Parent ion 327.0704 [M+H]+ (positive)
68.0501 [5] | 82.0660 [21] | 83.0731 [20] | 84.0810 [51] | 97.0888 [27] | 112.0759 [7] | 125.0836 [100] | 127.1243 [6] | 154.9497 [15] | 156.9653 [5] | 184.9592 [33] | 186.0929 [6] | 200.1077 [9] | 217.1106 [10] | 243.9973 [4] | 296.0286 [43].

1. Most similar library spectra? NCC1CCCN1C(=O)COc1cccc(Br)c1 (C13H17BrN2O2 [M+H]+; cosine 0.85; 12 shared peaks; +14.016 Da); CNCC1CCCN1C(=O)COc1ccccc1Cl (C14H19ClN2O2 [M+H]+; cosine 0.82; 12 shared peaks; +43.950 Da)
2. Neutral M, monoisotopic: 326.0630
3. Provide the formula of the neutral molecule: C14H19BrN2O2
4. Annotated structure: CNCC1CCCN1C(=O)COc1cccc(Br)c1
5. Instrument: Bruker timsTOF Pro 2
6. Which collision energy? 40 eV
7. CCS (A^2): 157.6
